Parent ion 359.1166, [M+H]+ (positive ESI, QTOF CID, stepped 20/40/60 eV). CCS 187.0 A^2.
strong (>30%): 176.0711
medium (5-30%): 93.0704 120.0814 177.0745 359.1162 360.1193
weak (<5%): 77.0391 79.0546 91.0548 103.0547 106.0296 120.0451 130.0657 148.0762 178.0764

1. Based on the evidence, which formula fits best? C19H19ClN2O3
2. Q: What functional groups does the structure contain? amide, benzene ring, pyridine, aryl chloride
3. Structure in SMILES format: c12cc(C(=O)N3CC(Oc4ccccc4Cl)C3)c(=O)[nH]c1CCCC2
4. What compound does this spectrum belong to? 3-[3-(2-chlorophenoxy)azetidine-1-carbonyl]-1,2,5,6,7,8-hexahydroquinolin-2-one
